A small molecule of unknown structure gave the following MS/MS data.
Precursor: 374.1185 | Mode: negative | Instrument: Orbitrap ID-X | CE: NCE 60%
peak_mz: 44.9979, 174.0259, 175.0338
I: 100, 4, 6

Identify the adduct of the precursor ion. [M+HCOO]-. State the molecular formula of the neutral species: C17H19N3O2S. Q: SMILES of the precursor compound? COCCNC(=O)CCc1csc2nc(-c3ccccc3)cn12.
